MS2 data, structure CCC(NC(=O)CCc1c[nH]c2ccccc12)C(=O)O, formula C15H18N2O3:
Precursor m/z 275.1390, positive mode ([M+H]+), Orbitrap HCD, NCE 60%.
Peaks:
medium, 5-30%: 58.0648 [C3H8N+]. strong, >30%: 130.0646 [C9H8N+].
